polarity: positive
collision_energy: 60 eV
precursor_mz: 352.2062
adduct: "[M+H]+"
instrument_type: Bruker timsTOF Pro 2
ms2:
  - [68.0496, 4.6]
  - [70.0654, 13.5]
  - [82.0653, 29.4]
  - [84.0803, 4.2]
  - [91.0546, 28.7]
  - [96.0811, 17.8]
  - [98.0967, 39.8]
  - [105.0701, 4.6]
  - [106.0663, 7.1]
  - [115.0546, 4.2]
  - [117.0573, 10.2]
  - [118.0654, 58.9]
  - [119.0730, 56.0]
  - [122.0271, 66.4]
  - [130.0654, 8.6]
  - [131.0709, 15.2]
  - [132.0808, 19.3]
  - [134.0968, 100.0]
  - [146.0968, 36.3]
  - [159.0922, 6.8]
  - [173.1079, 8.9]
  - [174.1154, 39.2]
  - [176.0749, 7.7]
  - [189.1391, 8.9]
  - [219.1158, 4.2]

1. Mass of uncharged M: 351.1980
2. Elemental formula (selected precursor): C18H30N3O2S+
3. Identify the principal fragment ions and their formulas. 134.0968 C9H12N+; 122.0271 C3H8NO2S+; 118.0654 C8H8N+
4. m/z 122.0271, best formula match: C3H8NO2S+
5. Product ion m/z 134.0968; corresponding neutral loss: C9H18N2O2S
6. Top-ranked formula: C18H29N3O2S
7. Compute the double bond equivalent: 6
8. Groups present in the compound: tertiary amine, aniline nitrogen, sulfonamide, benzene ring, piperidine, piperazine
9. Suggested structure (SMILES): Cc1ccccc1N1CCN(CC2CCCN(S(C)(=O)=O)C2)CC1
